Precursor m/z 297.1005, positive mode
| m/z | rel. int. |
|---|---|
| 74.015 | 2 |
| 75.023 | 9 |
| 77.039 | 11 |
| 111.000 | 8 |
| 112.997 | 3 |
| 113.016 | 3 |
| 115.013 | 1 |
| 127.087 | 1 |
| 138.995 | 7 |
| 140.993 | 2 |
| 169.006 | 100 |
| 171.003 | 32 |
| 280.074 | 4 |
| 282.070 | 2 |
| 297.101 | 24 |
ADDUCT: [M+H]+
NEUTRAL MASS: 296.0928
CANDIDATE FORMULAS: C9H14F2N4O5 (0.0 ppm), C14H17ClN2O3 (+1.5 ppm), C10H15F3N4OS (+4.6 ppm), C9H14F6N2O2 (-9.2 ppm); 41 CHNOPSFCl formulas within 10 ppm
FORMULA: C14H17ClN2O3
FRAGMENTS: 169.006 C8H6ClO2+; 138.995 C7H4ClO+; 111.000 C6H4Cl+; 77.039 C6H5+; 75.023 C6H3+
GROUPS: amide, tertiary amine, benzene ring, piperidine, aryl chloride
SMILES: C1CN(Cc2cc(Cl)c3c(c2)OCO3)CCC1C(N)=O
INSTRUMENT: Bruker timsTOF Pro 2
COLLISION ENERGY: 20/40/60 eV combined
CCS: 166.9
